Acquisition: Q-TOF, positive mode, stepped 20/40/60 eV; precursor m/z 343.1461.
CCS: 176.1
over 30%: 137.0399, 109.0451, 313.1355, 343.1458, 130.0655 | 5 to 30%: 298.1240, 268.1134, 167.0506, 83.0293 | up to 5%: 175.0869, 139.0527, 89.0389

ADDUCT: [M+H]+
FORMULA: C19H19FN2O3
SMILES: NC(=O)C1Cc2ccccc2CN1Cc1cc(F)cc2c1OCOC2
